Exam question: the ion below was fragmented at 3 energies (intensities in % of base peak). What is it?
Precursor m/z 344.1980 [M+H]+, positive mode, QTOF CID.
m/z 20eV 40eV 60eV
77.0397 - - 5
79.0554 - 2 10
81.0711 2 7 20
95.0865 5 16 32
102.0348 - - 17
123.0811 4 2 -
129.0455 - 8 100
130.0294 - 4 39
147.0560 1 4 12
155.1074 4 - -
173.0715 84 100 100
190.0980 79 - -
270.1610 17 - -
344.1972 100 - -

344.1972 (C19H26N3O3+) is most intense at low collision energy but is overtaken by 173.0715 (C10H9N2O+) at high collision energy.
Major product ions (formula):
270.1610 C16H20N3O+; 190.0980 C10H12N3O+; 173.0715 C10H9N2O+; 147.0560 C8H7N2O+; 130.0294 C8H4NO+; 129.0455 C8H5N2+; 95.0865 C7H11+; 81.0711 C6H9+
So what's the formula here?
C19H25N3O3
Candidate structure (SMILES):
COC(=O)CC1(NCCn2cnc3ccccc3c2=O)CCCCC1
